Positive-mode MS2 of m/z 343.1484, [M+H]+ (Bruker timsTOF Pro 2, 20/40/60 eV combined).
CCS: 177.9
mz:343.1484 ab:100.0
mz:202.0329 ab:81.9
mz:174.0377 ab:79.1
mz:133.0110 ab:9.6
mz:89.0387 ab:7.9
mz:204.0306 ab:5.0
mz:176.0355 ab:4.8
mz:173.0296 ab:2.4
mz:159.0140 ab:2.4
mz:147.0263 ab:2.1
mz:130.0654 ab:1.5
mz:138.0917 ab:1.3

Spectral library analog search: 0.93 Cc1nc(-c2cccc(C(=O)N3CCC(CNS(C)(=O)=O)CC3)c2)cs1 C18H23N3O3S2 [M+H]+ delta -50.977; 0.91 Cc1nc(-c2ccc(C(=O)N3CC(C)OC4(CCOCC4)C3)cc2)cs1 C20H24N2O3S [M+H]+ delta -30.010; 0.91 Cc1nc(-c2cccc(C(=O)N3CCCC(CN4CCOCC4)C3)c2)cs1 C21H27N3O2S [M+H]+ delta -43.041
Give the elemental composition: C19H22N2O2S
Peak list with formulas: 202.0329 C11H8NOS+; 174.0377 C10H8NS+; 89.0387 C7H5+
Tentative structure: Cc1nc(-c2cccc(C(=O)N3CCC4(CCCOC4)C3)c2)cs1
